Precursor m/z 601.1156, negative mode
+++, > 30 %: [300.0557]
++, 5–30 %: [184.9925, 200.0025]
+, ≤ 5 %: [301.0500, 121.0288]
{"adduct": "[2M-H]-", "formula": "C12H15NO6S", "precursor_ion": "C24H29N2O12S2-", "name": "(2R)-2-(1,3-dioxaindane-4-sulfonamido)-3-methylbutanoic acid", "smiles": "CC(C)C(NS(=O)(=O)c1cccc2c1OCO2)C(=O)O", "instrument": "Bruker timsTOF Pro 2", "collision_energy": "40 eV", "ccs": "221.0"}
